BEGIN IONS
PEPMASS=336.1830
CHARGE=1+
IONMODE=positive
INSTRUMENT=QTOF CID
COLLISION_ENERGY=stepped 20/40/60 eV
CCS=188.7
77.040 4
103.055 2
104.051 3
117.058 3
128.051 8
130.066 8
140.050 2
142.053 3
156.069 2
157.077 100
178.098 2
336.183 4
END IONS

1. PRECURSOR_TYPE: [M+H]+
2. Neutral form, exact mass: 335.1746
3. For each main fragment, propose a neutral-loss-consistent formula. 157.077 C10H9N2+; 130.066 C9H8N+; 128.051 C9H6N+; 117.058 C8H7N+; 104.051 C7H6N+; 77.040 C6H5+
4. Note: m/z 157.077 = C10H9N2+
5. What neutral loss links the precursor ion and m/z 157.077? C9H13N3O
6. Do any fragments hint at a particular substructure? 77.040 = phenyl
7. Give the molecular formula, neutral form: C19H21N5O
8. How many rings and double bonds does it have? 12
9. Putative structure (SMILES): c1ccc(-n2cc(CNc3cccnc3N3CCOCC3)cn2)cc1
